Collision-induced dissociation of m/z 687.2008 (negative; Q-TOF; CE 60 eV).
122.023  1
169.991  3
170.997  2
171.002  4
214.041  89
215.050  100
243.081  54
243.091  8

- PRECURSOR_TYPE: [2M-H]-
- Chemical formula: C14H20N2O6S
- Product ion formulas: 243.081 C10H15N2O3S-, 215.050 C8H11N2O3S-
- Output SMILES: N(C(=O)C(C)C(=O)O)c1cc(S(=O)(=O)N(C)C)ccc1OCC
